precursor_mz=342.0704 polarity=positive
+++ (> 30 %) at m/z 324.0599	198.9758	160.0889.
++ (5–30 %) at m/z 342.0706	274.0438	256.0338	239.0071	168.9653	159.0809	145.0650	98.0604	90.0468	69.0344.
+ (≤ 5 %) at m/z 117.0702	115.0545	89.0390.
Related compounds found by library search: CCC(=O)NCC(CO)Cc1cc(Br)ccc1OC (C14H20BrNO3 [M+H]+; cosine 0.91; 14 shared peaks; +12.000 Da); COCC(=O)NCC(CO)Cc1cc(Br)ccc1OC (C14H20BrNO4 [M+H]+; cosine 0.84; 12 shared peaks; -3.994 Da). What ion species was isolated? [M+H]+. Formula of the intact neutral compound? C15H20BrNO3. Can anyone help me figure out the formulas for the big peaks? 324.0599 C15H19BrNO2+; 198.9758 C8H8BrO+; 160.0889 C11H12O+. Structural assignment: COc1ccc(Br)cc1CC(CO)CNC(=O)C1CC1. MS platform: Bruker timsTOF Pro 2. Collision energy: 20/40/60 eV combined. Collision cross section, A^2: 170.1.
